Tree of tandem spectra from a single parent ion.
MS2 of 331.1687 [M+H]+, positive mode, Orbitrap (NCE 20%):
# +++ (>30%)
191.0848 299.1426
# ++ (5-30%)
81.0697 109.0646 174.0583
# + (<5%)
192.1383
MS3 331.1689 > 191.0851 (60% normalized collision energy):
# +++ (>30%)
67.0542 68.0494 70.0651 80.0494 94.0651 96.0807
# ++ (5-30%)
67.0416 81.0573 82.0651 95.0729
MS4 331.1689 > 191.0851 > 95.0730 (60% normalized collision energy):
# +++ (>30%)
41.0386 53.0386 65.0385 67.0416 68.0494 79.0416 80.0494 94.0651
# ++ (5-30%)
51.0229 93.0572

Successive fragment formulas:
C15H27N2O4S+ -(C8H12O2)-> C7H15N2O2S+ -(CH6NO2S)-> C6H9N+
Formula: C15H26N2O4S
Smiles: COC1(CNC(=O)C2CC=CCC2)CCN(S(C)(=O)=O)CC1
